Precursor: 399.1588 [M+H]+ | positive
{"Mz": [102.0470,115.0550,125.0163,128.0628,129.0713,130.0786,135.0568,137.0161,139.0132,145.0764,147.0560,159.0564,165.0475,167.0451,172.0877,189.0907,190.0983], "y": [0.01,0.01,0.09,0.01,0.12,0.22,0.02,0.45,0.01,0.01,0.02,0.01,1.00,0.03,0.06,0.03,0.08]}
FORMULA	C21H23ClN4O2
FRAGMENTS	165.0475 C10H10Cl+, 137.0161 C8H6Cl+, 130.0786 C10H10+, 129.0713 C10H9+, 125.0163 C7H6Cl+
DIAGNOSTIC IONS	125.0163 = chlorobenzyl
SMILES	NC(=O)c1cccnc1N1CCN(C(=O)C2(c3ccc(Cl)cc3)CCC2)CC1
INSTRUMENT	Bruker timsTOF Pro 2
COLLISION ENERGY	40 eV
CCS	192.2
